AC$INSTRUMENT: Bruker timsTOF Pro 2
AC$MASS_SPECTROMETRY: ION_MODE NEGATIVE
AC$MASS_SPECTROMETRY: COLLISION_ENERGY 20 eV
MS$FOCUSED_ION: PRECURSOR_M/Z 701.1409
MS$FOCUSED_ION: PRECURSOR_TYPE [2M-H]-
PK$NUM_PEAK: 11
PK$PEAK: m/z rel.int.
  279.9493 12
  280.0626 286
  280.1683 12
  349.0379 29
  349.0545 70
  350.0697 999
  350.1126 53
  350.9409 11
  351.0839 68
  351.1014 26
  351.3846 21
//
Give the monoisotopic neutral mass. 351.0752
What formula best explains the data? C14H16F3NO4S
